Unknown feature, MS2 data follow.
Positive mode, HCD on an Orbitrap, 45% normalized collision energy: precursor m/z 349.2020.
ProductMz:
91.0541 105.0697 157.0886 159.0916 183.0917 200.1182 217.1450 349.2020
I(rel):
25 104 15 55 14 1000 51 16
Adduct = [M+H]+
Formula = C21H24N4O
Groups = amide; benzene ring; pyridine; pyrazole
Smiles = O=C(CCc1ccccc1)NCCc1c(C)nn(-c2ccccn2)c1C
